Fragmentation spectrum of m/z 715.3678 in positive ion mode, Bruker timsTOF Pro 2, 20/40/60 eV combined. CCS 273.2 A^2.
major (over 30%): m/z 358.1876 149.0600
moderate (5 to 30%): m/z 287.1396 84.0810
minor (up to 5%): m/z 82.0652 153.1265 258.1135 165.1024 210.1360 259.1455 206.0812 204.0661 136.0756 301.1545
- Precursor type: [2M+H]+
- What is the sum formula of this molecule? C18H23N5O3
- Which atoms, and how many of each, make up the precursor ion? C36H47N10O6+
- Class-specific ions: 84.0810 = tetrahydropyridinium (piperidine type)
- Proposed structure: C1CNCCC1n1nnc(C(=O)NC(C)c2ccc3c(c2)OCO3)c1C
